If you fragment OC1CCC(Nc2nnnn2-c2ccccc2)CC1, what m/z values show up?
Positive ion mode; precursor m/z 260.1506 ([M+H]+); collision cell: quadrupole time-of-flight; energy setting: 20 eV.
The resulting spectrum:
{"peak_list": {"81.070": 6,"119.061": 20,"162.078": 100,"260.150": 3}}
Ion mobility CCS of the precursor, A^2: 163.4
